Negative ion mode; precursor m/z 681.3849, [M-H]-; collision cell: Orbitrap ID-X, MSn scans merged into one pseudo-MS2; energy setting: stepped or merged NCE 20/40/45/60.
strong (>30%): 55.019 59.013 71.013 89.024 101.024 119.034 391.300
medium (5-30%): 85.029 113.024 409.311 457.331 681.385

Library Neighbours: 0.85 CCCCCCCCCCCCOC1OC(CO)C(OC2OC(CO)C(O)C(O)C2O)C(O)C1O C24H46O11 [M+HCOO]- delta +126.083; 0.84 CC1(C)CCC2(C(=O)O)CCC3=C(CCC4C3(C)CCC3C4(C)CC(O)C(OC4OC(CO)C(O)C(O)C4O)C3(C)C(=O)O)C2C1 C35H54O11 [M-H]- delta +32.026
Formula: C36H58O12
Fragments: 119.034 C4H7O4-; 113.024 C5H5O3-; 101.024 C4H5O3-; 89.024 C3H5O3-; 85.029 C4H5O2-; 71.013 C3H3O2-; 59.013 C2H3O2-; 55.019 C3H3O-
Class: Steroids and steroid derivatives
Groups: carboxylic acid, alcohol, glycoside
Name: 3-O-beta-D-Glucopyranosylplatycodigenin
Smiles: CC1(C)CCC2(C(=O)O)C(O)CC3(C)C(=CCC4C5(C)CC(O)C(OC6OC(CO)C(O)C(O)C6O)C(CO)(CO)C5CCC43C)C2C1
